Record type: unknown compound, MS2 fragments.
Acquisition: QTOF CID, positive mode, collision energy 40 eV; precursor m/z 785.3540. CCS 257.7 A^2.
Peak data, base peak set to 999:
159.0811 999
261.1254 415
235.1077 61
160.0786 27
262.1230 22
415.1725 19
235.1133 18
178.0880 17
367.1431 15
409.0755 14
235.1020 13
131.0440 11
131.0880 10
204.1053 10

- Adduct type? [2M+H]+
- Determine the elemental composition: C23H24N2O4
- Proposed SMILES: Cc1c(C(C)NC(=O)COc2ccc(N3CCCC3=O)cc2)oc2ccccc12
